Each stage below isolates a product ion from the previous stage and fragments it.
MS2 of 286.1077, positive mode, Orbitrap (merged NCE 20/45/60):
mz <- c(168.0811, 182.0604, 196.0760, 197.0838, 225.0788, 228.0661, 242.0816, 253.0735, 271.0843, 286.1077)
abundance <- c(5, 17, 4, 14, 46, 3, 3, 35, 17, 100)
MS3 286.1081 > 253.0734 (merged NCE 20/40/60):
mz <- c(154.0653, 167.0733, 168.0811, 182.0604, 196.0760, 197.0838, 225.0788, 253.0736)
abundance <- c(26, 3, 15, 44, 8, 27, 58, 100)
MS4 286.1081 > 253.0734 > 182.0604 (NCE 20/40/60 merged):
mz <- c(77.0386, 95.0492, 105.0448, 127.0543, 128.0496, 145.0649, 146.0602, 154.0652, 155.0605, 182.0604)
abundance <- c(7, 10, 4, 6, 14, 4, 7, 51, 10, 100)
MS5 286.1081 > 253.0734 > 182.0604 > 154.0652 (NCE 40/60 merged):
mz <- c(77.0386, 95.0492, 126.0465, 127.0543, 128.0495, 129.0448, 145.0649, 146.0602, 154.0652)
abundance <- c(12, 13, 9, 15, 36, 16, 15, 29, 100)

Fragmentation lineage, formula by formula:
C16H16NO4+ -(CH5O)-> C15H11NO3+
- PRECURSOR_TYPE: [M+H]+
- what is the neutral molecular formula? C16H15NO4
- Classification: Quinolines and derivatives / Benzoquinolines
- Inferred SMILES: COc1cc2c(c(OC)c1O)c(=O)c1ccccc1n2C
- Compound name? 1,3-dimethoxy-2-hydroxy-10-methyl-9(10h)-acridinone
